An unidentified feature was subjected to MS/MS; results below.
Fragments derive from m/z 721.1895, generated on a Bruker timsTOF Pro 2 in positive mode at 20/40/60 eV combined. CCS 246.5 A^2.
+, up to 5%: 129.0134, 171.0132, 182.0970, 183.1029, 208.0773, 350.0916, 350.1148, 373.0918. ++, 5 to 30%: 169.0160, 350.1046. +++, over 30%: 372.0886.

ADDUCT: [2M+Na]+
FORMULA: C17H17ClFN3O2
GROUPS: urea; benzene ring; pyridine; morpholine; aryl fluoride; aryl chloride
SMILES: O=C(NCc1ccc(Cl)cn1)N1CCOC(c2cccc(F)c2)C1
